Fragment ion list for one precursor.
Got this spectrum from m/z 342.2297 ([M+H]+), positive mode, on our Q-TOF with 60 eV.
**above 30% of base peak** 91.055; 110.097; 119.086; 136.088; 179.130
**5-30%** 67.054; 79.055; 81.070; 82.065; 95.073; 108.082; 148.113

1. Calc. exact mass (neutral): 341.2216
2. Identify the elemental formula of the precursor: C19H28N5O+
3. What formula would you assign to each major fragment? 179.130 C9H15N4+; 136.088 C7H10N3+; 119.086 C9H11+; 110.097 C7H12N+; 91.055 C7H7+
4. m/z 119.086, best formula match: C9H11+
5. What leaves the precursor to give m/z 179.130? C10H13NO
6. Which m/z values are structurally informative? 91.055 = benzyl/tropylium
7. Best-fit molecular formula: C19H27N5O
8. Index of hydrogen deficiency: 9
9. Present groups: amide, tertiary amine, benzene ring, piperidine
10. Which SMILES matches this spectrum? C(C(=O)NCCc1ccccc1C)N1CCCC(Cn2cncn2)C1
